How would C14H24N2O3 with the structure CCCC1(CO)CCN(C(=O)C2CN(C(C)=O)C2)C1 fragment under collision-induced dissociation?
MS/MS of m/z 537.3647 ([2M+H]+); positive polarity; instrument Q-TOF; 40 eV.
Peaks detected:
156.1390 599 C9H18NO+
170.1173 24 C9H16NO2+
198.1497 178 C11H20NO2+
228.1603 266
269.1867 999 C14H25N2O3+
